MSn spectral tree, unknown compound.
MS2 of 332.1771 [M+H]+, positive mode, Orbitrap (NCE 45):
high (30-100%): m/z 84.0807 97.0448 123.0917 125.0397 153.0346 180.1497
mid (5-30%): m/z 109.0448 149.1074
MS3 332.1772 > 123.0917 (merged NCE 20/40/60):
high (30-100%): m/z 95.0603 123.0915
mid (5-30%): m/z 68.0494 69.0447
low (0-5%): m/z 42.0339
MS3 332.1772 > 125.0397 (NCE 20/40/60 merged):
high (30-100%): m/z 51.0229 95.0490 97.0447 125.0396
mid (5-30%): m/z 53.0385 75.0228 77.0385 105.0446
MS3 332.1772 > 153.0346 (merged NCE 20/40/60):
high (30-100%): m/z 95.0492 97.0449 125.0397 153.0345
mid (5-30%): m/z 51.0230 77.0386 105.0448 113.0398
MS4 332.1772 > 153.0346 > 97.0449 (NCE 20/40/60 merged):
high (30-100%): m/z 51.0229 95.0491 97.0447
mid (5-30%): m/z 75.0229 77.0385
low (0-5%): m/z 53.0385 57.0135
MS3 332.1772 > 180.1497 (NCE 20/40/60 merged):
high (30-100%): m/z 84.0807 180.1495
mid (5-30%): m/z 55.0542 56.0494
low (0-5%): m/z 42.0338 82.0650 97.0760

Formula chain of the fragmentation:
C18H23FN3O2+ -(C11H12FNO2)-> C7H11N2+
C18H23FN3O2+ -(C11H17N3O)-> C7H6FO+
C18H23FN3O2+ -(C10H17N3)-> C8H6FO2+ -(C2O2)-> C6H6F+
C18H23FN3O2+ -(C8H5FO2)-> C10H18N3+
Q: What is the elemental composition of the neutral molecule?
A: C18H22FN3O2
Q: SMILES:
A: CCn1cc(C2CCN(C(C(=O)O)c3ccccc3F)CC2)cn1
